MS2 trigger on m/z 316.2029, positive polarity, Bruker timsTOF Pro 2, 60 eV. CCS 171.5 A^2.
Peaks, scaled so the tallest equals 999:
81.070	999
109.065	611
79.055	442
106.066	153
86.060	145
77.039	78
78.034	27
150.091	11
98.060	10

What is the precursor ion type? [M+H]+. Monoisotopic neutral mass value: 315.1947. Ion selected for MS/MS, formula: C18H26N3O2+. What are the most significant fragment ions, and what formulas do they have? 109.065 C7H9O+; 106.066 C7H8N+; 86.060 C4H8NO+; 81.070 C6H9+; 79.055 C6H7+. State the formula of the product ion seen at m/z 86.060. C4H8NO+. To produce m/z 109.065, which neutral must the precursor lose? C11H17N3O. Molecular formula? C18H25N3O2. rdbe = 8. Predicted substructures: amide, lactam, pyridine. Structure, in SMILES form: O=C(NCCc1ccccn1)C1CCCCC1N1CCCC1=O.
